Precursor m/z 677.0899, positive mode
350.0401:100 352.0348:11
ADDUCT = [2M+Na]+
NEUTRAL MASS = 327.0500
FORMULA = C16H13N3OS2
RDBE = 12
INSTRUMENT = Bruker timsTOF Pro 2
COLLISION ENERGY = 20 eV
CCS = 246.9
